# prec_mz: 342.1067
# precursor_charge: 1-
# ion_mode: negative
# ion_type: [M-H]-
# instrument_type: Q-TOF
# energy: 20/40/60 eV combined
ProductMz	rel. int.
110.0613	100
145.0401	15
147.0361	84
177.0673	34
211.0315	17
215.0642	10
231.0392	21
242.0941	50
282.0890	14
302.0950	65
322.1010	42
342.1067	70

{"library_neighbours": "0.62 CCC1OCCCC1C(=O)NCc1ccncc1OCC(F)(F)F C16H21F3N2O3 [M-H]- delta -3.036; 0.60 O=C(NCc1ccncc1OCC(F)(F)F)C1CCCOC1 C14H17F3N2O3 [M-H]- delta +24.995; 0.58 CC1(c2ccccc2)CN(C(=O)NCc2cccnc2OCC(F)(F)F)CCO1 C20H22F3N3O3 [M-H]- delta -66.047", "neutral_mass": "343.1144", "candidate_formulas": "C15H16F3N3O3 (-1.2 ppm), C14H24Cl2FNO3 (+6.6 ppm), C17H23Cl2NO2 (+9.9 ppm); 72 CHNOPSFCl formulas within 10 ppm", "formula": "C15H16F3N3O3", "groups": "amide; pyridine; trifluoromethyl", "smiles": "CCc1nc(C)c(C(=O)NCc2cccnc2OCC(F)(F)F)o1"}
